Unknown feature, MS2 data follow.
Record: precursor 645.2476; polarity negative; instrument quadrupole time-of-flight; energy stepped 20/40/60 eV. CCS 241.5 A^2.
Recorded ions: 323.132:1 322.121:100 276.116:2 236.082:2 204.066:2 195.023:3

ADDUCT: [2M-H]-
NEUTRAL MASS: 323.1270
FORMULA: C18H17N3O3
GROUPS: carboxylic acid; amide; benzene ring; pyrazole
SMILES: CC(Cc1ccc(NC(=O)c2ccc3[nH]ncc3c2)cc1)C(=O)O
